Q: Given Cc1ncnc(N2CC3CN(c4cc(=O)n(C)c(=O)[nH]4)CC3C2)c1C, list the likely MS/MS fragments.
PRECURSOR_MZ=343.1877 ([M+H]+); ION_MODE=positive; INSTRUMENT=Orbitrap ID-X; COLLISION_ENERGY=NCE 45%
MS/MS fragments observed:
+++, > 30 %: 70.0647 [C4H8N+],174.1023 [C10H12N3+],219.1603 [C12H19N4+],269.1396,286.1664,299.1980 [C16H23N6+],312.1456 [C16H18N5O2+] | ++, 5–30 %: 81.0443 [C4H5N2+],83.0599 [C4H7N2+],124.0865 [C6H10N3+],136.0865 [C7H10N3+],139.0498 [C6H7N2O2+],150.1021 [C8H12N3+],186.1024 [C11H12N3+],188.1178 [C11H14N3+],200.1178 [C12H14N3+],217.1445 [C12H17N4+],243.1603,284.1508,343.1870 [C17H23N6O2+]
